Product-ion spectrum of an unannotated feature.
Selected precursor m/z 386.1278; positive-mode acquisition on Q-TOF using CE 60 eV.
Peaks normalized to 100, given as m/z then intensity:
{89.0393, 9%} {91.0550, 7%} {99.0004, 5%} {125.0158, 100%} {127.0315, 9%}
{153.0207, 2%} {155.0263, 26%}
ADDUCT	[M+H]+
FORMULA	C20H20ClN3O3
SMILES	COc1cccc(Cl)c1CN1CCOCC1c1nc(-c2ccccc2)no1
